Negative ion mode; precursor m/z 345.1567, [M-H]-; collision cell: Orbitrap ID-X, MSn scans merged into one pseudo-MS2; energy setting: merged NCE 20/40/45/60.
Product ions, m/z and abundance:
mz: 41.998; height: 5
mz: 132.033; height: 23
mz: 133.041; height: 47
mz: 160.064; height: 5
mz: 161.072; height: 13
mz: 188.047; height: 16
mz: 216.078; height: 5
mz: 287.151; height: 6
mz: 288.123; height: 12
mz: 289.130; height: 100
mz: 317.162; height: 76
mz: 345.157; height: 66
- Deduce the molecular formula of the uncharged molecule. C17H22N4O4
- Deduced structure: CCn1c(=O)c(=O)[nH]c2cc(C(=O)NCC3CN(C)CCO3)ccc21
